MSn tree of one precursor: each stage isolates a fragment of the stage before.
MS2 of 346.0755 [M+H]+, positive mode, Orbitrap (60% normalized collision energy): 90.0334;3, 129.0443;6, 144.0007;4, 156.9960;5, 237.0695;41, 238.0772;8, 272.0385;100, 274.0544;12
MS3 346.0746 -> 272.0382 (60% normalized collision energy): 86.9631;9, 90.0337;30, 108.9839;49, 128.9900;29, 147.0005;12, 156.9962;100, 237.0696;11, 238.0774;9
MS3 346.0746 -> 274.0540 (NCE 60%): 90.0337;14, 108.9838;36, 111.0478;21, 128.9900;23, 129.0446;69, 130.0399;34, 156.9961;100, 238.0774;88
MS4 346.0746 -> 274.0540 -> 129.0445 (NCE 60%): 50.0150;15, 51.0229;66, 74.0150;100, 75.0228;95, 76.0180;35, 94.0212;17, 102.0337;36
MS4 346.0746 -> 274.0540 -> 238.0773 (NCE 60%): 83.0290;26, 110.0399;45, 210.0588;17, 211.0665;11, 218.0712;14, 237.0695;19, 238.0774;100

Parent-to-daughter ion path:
C17H14ClFN3O2+ -(C3H6O2)-> C14H8ClFN3+
C17H14ClFN3O2+ -(C3H4O2)-> C14H10ClFN3+ -(C6H5ClFN)-> C8H5N2+
C17H14ClFN3O2+ -(C3H4O2)-> C14H10ClFN3+ -(ClH)-> C14H9FN3+
Formula	C17H13ClFN3O2
Smiles	CCOC(=O)c1nc(Nc2ccc(F)c(Cl)c2)c2ccccc2n1
